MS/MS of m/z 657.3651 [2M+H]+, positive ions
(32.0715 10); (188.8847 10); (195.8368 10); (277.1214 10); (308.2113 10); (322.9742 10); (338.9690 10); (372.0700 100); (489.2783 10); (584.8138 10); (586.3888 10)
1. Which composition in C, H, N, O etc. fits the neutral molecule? C19H24N2O3
2. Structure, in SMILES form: Cc1cnc(-c2cccc(NC(=O)C3CCCOC3C(C)C)c2)o1
3. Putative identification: rac-(2R,3R)-N-[3-(5-methyl-1,3-oxazol-2-yl)phenyl]-2-(propan-2-yl)oxane-3-carboxamide
4. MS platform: Bruker timsTOF Pro 2
5. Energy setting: 20 eV
6. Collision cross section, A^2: 245.0
